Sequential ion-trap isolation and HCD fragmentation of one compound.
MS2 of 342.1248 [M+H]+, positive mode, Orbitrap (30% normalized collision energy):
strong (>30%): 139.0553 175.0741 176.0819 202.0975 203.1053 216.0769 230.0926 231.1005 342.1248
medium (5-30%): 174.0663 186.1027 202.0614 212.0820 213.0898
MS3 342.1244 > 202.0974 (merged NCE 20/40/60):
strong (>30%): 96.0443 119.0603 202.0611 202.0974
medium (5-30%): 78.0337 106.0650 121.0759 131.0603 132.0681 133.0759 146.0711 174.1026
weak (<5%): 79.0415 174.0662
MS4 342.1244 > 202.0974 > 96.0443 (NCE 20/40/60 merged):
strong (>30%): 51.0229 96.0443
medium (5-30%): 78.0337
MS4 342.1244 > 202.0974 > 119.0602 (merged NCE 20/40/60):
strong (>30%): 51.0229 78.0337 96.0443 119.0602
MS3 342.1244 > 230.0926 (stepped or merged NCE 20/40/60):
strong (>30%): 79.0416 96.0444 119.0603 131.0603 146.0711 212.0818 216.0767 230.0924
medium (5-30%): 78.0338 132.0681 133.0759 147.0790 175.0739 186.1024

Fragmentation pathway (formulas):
C18H17FN3O3+ -(C7H5FO2)-> C11H12N3O+ -(C4H5NO)-> C7H7N2+
C18H17FN3O3+ -(C6H5FO)-> C12H12N3O2+
formula	C18H16FN3O3
smiles	Cc1nc2ccccn2c(=O)c1NC(=O)C(C)Oc1ccccc1F
